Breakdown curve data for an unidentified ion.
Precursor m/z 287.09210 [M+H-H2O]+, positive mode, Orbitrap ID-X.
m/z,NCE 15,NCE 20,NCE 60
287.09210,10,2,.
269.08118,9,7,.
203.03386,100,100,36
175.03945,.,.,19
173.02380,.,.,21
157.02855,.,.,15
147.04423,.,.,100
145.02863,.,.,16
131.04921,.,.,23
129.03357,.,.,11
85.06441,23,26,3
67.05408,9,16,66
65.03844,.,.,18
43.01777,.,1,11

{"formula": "C16H16O6", "smiles": "CC(C)(O)C(O)COc1c2occc2cc2ccc(=O)oc12", "name": "Heraclenol"}
